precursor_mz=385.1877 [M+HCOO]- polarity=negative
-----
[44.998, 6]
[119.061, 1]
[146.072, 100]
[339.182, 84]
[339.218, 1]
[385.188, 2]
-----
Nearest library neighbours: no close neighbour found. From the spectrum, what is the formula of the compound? C19H24N4O2. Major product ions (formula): 339.182 C19H23N4O2-; 146.072 C8H8N3-. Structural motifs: urea; pyridine; imidazole. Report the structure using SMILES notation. Cc1cc(NC(=O)NC2C3CCOC3C23CCCC3)cn2ccnc12. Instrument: Orbitrap ID-X, MSn scans merged into one pseudo-MS2. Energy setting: stepped or merged NCE 15/20/40/60.
